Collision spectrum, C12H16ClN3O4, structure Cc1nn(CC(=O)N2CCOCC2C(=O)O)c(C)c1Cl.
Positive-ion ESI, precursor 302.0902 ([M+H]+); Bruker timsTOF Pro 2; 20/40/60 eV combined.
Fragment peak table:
143.038: 100 <C6H8ClN2+>
302.091: 70 <C12H17ClN3O4+>
256.086: 58 <C11H15ClN3O2+>
189.044: 11
86.061: 10 <C4H8NO+>
116.027: 7
102.011: 5
80.050: 3 <C5H6N+>
81.057: 3 <C5H7N+>
144.066: 3 <C6H10NO3+>
77.039: 3
107.061: 2
